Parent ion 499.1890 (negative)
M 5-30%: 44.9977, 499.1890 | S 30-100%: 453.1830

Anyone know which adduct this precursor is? [M+HCOO]-
Candidate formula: C24H32ClFO5
Fragment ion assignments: 453.1830 C24H31ClFO5-
Class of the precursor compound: Lipids and lipid-like molecules > Steroids and steroid derivatives > Pregnane steroids
Substructure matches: ketone, alcohol, steroid-type tetracycle
Compound: halcinonide
Putative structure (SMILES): CC1(C)OC2CC3C4CCC5=CC(=O)CCC5(C)C4(F)C(O)CC3(C)C2(C(=O)CCl)O1
MS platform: Orbitrap ID-X
Collision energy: NCE 20
